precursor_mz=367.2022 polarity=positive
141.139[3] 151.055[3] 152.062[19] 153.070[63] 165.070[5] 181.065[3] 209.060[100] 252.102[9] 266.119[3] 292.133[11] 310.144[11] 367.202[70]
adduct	[M+H]+
neutral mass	366.1943
candidate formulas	C15H26N8OS (-0.3 ppm), C22H26N2O3 (+1.6 ppm), C22H26F4 (-5.8 ppm); 51 CHNOPSFCl formulas within 10 ppm
formula	C22H26N2O3
smiles	Cc1c(C(=O)N2CCN(CC(C)O)C(C)C2)oc2c1ccc1ccccc12
instrument	Bruker timsTOF Pro 2
collision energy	stepped 20/40/60 eV
ccs	196.1
